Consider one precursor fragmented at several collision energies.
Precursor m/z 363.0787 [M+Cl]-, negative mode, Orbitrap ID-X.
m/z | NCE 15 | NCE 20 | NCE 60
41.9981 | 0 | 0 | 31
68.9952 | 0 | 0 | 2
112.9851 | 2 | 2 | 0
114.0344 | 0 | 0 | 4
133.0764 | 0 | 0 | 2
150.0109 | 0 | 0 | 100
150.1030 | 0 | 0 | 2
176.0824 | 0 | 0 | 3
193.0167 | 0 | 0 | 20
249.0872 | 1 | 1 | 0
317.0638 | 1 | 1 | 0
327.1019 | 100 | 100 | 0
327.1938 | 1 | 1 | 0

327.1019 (C17H16ClN4O-) dominates at low energy and 150.0109 (C8H5ClN-) at high energy.
Fragments: 327.1019 C17H16ClN4O-, 193.0167 C9H6ClN2O-, 150.0109 C8H5ClN-, 41.9981 CNO-
Formula: C17H17ClN4O
Smiles: O=C(c1cc2cc(Cl)ccc2[nH]1)N1CCCCC1c1ncc[nH]1
Name: 5-chloro-2-[2-(1H-imidazol-2-yl)piperidine-1-carbonyl]-1H-indole
